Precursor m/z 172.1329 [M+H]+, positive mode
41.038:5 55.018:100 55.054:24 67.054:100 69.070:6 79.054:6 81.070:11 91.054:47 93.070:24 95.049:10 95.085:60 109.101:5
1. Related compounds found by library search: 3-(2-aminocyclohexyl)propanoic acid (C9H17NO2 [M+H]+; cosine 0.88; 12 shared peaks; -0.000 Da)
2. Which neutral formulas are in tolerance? C9H17NO2 (-1.8 ppm)
3. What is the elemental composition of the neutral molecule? C9H17NO2
4. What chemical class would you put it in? Carboxylic acids and derivatives / Amino acids, peptides, and analogues
5. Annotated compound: gabapentin
6. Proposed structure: NCC1(CC(=O)O)CCCCC1
7. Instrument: Orbitrap ID-X
8. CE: NCE 60%
